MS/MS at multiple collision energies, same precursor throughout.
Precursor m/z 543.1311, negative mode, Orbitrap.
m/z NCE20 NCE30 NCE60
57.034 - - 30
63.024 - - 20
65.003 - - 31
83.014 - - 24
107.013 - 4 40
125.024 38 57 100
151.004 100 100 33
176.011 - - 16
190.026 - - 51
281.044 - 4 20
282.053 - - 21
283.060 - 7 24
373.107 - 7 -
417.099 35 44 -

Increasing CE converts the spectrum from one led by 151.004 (C7H3O4-) to one led by 125.024 (C6H5O3-).
1. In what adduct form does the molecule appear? [M-H]-
2. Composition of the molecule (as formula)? C30H24O10
3. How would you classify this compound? Biflavonoids and polyflavonoids
4. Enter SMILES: O=C1c2c(O)cc(O)cc2OC(c2ccc(O)cc2)C1c1c(O)cc(O)c2c1OC(c1ccc(O)cc1)C(O)C2
